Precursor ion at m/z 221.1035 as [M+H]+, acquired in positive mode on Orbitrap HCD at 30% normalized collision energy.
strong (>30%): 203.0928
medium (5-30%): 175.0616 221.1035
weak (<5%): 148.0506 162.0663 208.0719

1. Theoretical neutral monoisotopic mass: 220.0960
2. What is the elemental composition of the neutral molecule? C10H12N4O2
3. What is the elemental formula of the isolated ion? C10H13N4O2+
4. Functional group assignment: carboxylic acid, pyrazole
5. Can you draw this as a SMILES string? CCn1cc(C(=O)O)c(-c2cnn(C)c2)n1
